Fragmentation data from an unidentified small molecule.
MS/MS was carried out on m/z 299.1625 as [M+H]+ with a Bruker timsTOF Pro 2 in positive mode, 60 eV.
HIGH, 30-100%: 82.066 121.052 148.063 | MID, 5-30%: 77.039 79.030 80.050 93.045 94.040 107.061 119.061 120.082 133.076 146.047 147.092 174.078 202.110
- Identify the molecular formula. C15H18N6O
- Structure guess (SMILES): CC#CCNC(=O)C1CCN(c2ccc3nncn3n2)CC1
